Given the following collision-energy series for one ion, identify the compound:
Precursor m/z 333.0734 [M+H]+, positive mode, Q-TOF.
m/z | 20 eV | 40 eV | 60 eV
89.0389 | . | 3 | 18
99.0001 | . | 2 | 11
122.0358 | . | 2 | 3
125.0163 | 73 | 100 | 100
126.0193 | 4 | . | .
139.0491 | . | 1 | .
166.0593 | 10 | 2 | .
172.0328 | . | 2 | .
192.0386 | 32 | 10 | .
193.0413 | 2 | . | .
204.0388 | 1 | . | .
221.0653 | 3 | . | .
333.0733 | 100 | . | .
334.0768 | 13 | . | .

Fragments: 89.0389 C7H5+
Formula: C13H12ClF3N4O
Smiles: O=C(NCc1ccc(Cl)cc1)Nc1cnn(CC(F)(F)F)c1
